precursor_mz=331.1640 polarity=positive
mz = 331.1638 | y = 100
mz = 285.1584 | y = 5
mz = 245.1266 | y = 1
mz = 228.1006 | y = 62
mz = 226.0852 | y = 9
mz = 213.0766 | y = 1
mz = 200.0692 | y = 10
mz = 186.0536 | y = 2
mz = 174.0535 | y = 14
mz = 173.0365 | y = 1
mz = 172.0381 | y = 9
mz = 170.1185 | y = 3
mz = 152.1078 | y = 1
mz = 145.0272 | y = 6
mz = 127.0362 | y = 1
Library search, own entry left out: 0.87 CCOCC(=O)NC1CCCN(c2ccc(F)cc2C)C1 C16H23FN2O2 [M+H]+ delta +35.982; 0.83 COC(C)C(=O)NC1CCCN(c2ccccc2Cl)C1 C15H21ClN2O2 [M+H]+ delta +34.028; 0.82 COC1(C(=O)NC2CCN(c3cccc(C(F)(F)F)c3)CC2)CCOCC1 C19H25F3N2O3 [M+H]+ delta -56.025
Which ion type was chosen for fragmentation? [M+H]+
Enter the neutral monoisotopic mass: 330.1555
Formula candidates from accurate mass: C11H27N2O7P (+3.4 ppm), C16H21F3N2O2 (+3.7 ppm), C9H24FN6O4P (-4.1 ppm), C11H28ClN4O3P (-6.2 ppm), C11H19F5N6 (-7.3 ppm); 45 CHNOPSFCl formulas within 10 ppm
What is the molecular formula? C16H21F3N2O2
Formula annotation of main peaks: 285.1584 C15H20F3N2+, 228.1006 C12H13F3N+, 226.0852 C14H12NO2+, 200.0692 C10H9F3N+, 174.0535 C8H7F3N+
2D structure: CC(C)(O)C(=O)NC1CCN(c2cccc(C(F)(F)F)c2)CC1
Instrument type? Bruker timsTOF Pro 2
Collision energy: 20/40/60 eV combined
Collision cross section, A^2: 175.8
